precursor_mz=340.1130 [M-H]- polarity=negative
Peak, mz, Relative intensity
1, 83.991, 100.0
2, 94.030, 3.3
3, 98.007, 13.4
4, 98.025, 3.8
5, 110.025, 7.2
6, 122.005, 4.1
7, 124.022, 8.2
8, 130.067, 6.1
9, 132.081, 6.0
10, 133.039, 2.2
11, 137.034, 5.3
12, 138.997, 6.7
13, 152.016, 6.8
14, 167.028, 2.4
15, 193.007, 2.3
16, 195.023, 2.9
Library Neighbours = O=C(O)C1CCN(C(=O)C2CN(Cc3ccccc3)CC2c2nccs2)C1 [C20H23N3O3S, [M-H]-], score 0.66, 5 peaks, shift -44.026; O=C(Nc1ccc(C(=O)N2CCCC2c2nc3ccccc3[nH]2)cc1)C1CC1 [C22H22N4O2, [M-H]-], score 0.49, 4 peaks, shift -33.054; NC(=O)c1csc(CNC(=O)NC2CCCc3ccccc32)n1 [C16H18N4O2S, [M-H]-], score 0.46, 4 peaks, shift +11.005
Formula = C18H19N3O2S
Fragments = 110.025 C5H4NO2-; 98.007 C4H4NS-; 83.991 C3H2NS-
Groups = amide; lactam; benzene ring; thiazole
Smiles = O=C(NCc1nccs1)C1CC(=O)N(c2ccc3c(c2)CCC3)C1
Instrument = Bruker timsTOF Pro 2
Collision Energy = 60 eV
Ccs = 200.3
